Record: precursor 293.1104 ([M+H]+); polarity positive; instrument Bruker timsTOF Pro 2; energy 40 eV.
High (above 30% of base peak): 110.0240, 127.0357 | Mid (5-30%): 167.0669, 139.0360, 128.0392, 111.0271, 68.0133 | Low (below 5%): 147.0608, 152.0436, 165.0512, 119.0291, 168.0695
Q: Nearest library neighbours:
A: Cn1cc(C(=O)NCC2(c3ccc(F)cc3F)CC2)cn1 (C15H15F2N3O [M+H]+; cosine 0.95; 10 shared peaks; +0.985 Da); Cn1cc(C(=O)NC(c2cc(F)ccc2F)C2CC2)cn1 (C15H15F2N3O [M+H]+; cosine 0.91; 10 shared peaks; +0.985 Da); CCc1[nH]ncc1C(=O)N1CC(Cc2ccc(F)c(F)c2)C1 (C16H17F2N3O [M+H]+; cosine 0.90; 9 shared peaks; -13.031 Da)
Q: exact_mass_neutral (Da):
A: 292.1023
Q: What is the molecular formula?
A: C15H14F2N2O2
Q: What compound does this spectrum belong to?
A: N-{[1-(2,4-difluorophenyl)cyclopropyl]methyl}-5-methyl-1,3-oxazole-4-carboxamide
Q: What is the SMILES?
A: Cc1ocnc1C(=O)NCC1(c2ccc(F)cc2F)CC1
